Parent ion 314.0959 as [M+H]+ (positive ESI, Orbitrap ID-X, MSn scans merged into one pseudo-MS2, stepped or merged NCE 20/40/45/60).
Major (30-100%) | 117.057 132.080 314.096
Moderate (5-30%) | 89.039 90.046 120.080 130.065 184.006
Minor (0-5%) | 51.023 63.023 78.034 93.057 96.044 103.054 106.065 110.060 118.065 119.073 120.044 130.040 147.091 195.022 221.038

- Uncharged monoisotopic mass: 313.0885
- Elemental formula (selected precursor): C16H16N3O2S+
- Interpreted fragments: 147.091 C9H11N2+, 132.080 C9H10N+, 130.065 C9H8N+, 120.080 C8H10N+, 118.065 C8H8N+, 117.057 C8H7N+, 90.046 C7H6+, 89.039 C7H5+
- Ion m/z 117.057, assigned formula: C8H7N+
- Which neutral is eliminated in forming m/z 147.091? C7H5NO2S
- Neutral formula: C16H15N3O2S
- Total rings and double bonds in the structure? 11
- Annotated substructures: sulfonamide, benzene ring, pyridine, pyrrolidine
- Elucidated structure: O=S1(=O)N=C(N2CCC(c3ccccn3)C2)c2ccccc21
